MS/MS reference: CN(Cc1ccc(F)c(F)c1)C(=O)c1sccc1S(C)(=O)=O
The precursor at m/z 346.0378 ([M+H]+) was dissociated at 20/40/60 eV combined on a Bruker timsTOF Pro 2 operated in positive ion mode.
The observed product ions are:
- 101.020;4
- 107.030;3 [C7H4F+]
- 127.036;100 [C7H5F2+]
- 188.968;7 [C6H5O3S2+]
Collision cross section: 170.1
